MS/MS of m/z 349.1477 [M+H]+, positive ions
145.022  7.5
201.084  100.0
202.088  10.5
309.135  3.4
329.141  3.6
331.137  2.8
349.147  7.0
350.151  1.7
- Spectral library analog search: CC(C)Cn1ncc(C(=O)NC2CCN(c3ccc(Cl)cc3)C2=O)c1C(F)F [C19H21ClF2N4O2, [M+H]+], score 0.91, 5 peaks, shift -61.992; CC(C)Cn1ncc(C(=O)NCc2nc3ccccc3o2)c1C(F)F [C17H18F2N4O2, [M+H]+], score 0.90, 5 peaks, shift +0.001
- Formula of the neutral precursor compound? C17H18F2N4O2
- Propose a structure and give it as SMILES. CC(C)Cn1ncc(C(=O)Nc2cccc3c2C(=O)NC3)c1C(F)F
- Instrument: Bruker timsTOF Pro 2
- Energy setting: 20 eV
- Collision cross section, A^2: 177.5
